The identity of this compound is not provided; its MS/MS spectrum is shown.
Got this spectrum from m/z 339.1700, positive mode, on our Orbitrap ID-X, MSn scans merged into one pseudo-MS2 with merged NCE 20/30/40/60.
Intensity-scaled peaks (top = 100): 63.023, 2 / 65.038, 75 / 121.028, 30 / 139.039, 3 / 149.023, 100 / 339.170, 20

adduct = [M+H]+
neutral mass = 338.1630
precursor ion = C20H23N2O3+
fragments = 149.023 C8H5O3+, 121.028 C7H5O2+, 65.038 C5H5+
formula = C20H22N2O3
rdbe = 11
groups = amide, aniline nitrogen, benzene ring, piperazine
smiles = Cc1cccc(C)c1N1CCN(C(=O)c2ccc3c(c2)OCO3)CC1
